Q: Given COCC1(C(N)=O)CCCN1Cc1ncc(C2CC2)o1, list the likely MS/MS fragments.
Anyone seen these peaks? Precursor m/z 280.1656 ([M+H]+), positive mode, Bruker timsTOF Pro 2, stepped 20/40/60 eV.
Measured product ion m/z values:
(280.1663;20.5)
(248.1402;7.2)
(235.1448;100.0)
(203.1190;9.2)
(171.1140;27.0)
(122.0611;77.3)
(114.0921;77.4)
(82.0660;13.1)
